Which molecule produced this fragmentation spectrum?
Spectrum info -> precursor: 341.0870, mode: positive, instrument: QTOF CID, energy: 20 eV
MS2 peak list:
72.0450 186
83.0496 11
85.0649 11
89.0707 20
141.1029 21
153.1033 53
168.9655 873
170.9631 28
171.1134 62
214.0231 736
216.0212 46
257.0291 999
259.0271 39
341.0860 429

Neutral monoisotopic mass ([M+H]+): 341.0870 - 1.0073 = 340.0797 Da
Elemental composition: C15H21BrN2O2, +3.2 ppm, RDBE 6.
Product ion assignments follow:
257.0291 C10H14BrN2O+, loss of C5H8O
214.0231 C9H13BrN+, loss of C6H9NO2
171.1134 C8H15N2O2+, loss of C7H7Br
168.9655 C7H6Br+, loss of C8H16N2O2
153.1033 C8H13N2O+, loss of C7H9BrO
72.0450 C3H6NO+, loss of C12H16BrNO
Cleavage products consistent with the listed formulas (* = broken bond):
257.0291 *N(Cc1cccc(Br)c1)C(=O)N(C)C
171.1134 *N(C(=O)N(C)C)C1CCOCC1
168.9655 *Cc1cccc(Br)c1
72.0450 *C(=O)N(C)C
Compound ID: 1-[(3-bromophenyl)methyl]-3,3-dimethyl-1-(oxan-4-yl)urea; molecular formula C15H21BrN2O2; SMILES CN(C)C(=O)N(Cc1cccc(Br)c1)C1CCOCC1
